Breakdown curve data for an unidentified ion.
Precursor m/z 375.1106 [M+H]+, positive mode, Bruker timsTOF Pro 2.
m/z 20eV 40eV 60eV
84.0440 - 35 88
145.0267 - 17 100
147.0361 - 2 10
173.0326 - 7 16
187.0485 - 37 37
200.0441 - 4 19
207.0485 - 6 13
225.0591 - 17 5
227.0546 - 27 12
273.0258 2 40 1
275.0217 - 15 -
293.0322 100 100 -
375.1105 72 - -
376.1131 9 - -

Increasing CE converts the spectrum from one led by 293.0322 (C9H8F3N4O2S+) to one led by 145.0267 (C7H4F3+).
Note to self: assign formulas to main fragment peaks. 293.0322 C9H8F3N4O2S+, 275.0217 C9H6F3N4OS+, 273.0258 C9H7F2N4O2S+, 145.0267 C7H4F3+
Which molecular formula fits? C15H17F3N4O2S
What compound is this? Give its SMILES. O=S(=O)(Nc1ncn(C2CCCCC2)n1)c1cccc(C(F)(F)F)c1
